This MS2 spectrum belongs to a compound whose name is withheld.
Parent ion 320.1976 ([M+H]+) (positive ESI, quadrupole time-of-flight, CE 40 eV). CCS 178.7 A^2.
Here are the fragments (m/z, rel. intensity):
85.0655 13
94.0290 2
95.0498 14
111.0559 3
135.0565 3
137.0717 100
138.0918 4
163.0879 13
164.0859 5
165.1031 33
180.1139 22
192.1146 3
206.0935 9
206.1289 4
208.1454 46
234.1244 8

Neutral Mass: 319.1896
Formula: C17H25N3O3
Smiles: CCOc1cccc(N2CCN(C(=O)C3(O)CCCC3)CC2)n1
